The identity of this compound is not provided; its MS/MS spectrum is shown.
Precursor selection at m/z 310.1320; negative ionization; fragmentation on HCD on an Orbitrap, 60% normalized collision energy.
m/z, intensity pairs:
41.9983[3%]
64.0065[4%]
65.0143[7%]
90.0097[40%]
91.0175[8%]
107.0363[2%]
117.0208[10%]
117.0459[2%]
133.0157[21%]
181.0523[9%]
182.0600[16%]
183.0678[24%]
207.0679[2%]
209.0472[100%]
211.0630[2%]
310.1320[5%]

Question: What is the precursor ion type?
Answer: [M-H]-
Question: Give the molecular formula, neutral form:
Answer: C16H17N5O2
Question: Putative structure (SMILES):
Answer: N1(CC(=O)Nc2c(C#N)cnn2-c2ccccc2)CCOCC1
